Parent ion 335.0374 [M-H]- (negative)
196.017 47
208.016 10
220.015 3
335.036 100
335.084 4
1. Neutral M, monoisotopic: 336.0448
2. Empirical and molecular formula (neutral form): C14H13ClN4O2S
3. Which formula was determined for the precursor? C14H12ClN4O2S-
4. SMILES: Cc1nnc(NC(=O)C2CC(=O)N(c3ccc(Cl)cc3)C2)s1
5. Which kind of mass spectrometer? Orbitrap ID-X
6. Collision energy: 20% (normalized)
